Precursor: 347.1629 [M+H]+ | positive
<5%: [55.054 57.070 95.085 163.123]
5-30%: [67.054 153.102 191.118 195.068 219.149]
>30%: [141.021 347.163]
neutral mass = 346.1560
formula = C18H23ClN4O
diagnostic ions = 57.070 = butyl cation
groups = pyridine; piperidine; aryl chloride
smiles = CC(C)(C)c1ccc(=O)n(C2CCN(c3ccncc3Cl)CC2)n1
instrument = Orbitrap ID-X
collision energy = stepped or merged NCE 20/45/60
